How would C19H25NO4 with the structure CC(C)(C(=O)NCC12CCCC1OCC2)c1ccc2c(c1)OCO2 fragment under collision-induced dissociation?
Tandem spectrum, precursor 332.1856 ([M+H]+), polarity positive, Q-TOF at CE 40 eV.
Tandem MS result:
105.070	0.06
133.065	0.11
135.044	0.04
163.076	1.00
CCS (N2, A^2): 179.1
